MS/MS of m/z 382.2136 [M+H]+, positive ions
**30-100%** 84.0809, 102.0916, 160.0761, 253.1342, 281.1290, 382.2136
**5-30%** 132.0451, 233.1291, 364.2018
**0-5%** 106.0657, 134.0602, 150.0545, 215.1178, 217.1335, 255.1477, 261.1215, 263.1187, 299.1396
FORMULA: C22H27N3O3
FRAGMENTS: 364.2018 C22H26N3O2+, 281.1290 C17H17N2O2+, 253.1342 C16H17N2O+, 233.1291 C13H17N2O2+, 160.0761 C10H10NO+, 132.0451 C8H6NO+, 102.0916 C5H12NO+, 84.0809 C5H10N+
GROUPS: amide, alcohol, aniline nitrogen, benzene ring, pyrrolidine
NAME: N-(2,3-dimethylphenyl)-2-({2-[2-(hydroxymethyl)pyrrolidine-1-carbonyl]phenyl}amino)acetamide
SMILES: c1cc(C)c(C)c(NC(=O)CNc2ccccc2C(=O)N2CCCC2CO)c1
INSTRUMENT: Bruker timsTOF Pro 2
COLLISION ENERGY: 20 eV
CCS: 195.6
